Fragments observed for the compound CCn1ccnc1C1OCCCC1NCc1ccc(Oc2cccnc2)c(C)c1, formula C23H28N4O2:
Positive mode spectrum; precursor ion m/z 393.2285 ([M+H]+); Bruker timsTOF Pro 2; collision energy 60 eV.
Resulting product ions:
mz,intensity
78.034,57
91.054,11
119.049,7
121.065,35
130.065,11
155.073,8
170.097,11
198.092,100
